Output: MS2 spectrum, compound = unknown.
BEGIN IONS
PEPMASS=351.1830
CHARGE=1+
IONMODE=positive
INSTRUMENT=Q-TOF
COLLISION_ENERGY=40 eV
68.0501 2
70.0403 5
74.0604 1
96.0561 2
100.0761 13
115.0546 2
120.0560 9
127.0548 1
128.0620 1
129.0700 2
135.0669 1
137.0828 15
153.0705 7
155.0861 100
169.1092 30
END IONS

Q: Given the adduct [M+H]+, what is the neutral mass? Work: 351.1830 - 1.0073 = 350.1757 Da.
Of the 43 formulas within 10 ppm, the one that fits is C20H22N4O2 (+4.1 ppm, RDBE 12).
Candidate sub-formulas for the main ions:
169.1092 C7H13N4O+, loss of C13H10O
155.0861 C12H11+, loss of C8H12N4O2
153.0705 C12H9+, loss of C8H14N4O2
137.0828 C6H9N4+, loss of C14H14O2
120.0560 C6H6N3+, loss of C14H17NO2
100.0761 C5H10NO+, loss of C15H13N3O
70.0403 C2H4N3+, loss of C18H19NO2
Correct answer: COC1CC(c2ncn[nH]2)N(C(=O)C(C)c2ccc3ccccc3c2)C1 with formula C20H22N4O2
